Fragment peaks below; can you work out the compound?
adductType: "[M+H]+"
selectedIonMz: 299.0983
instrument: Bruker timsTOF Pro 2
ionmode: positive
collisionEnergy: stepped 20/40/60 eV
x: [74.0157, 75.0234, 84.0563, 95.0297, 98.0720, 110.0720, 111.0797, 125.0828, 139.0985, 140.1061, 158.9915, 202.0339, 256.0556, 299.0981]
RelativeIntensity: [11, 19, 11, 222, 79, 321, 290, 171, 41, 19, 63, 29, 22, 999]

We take [M+H]+, so the intact neutral weighs 299.0983 - 1.0073 = 298.0910 Da.
47 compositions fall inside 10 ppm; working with C12H15FN4O2S (+3.5 ppm; RDBE 7).
Which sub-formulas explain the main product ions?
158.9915 C6H4FO2S+, loss of C6H12N4
98.0720 C4H8N3+, loss of C8H8FNO2S
95.0297 C6H4F+, loss of C6H12N4O2S
Which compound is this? N-[(4,5-dimethyl-4H-1,2,4-triazol-3-yl)methyl]-3-fluoro-N-methylbenzene-1-sulfonamide, C12H15FN4O2S, SMILES Cc1nnc(CN(C)S(=O)(=O)c2cccc(F)c2)n1C.
